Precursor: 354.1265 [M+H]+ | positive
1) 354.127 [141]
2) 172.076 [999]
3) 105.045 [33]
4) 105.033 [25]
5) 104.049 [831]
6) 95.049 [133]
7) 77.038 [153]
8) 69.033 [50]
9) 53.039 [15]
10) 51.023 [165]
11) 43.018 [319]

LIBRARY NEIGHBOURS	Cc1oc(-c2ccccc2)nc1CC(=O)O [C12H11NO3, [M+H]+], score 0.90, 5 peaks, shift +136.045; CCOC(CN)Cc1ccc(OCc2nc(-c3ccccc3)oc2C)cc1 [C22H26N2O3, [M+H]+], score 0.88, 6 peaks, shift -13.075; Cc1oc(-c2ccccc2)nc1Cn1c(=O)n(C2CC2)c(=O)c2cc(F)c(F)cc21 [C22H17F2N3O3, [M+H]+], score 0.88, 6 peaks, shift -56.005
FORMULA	C19H19N3O2S
FRAGMENTS	172.076 C11H10NO+; 105.045 C6H5N2+; 77.038 C6H5+
DIAGNOSTIC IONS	77.038 = phenyl
SMILES	Cc1oc(-c2ccccc2)nc1CSc1nc(=O)c2c([nH]1)CCCC2
INSTRUMENT	Orbitrap ID-X, MSn scans merged into one pseudo-MS2
COLLISION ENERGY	stepped or merged NCE 15/20/40/60
